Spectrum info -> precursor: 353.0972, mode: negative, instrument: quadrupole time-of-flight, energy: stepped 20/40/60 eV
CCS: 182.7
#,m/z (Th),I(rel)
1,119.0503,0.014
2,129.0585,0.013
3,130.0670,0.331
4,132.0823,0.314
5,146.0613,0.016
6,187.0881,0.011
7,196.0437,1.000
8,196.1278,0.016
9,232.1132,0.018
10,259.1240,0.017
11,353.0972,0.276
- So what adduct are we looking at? [M-H]-
- Possible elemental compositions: C19H18N2O3S (+1.9 ppm), C8H21ClF2N6O3S (-2.2 ppm), C21H19ClO3 (+6.2 ppm), C16H22N2O3S2 (-7.6 ppm), C15H22Cl2F2N2O (-9.2 ppm); 109 CHNOPSFCl formulas within 10 ppm
- Determine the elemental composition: C19H18N2O3S
- Note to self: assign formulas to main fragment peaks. 196.0437 C9H10NO2S-, 132.0823 C9H10N-, 130.0670 C9H8N-
- Propose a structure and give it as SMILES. [nH]1c(C)c(C(=O)N(C)C2CS(=O)(=O)c3ccccc32)c2ccccc12
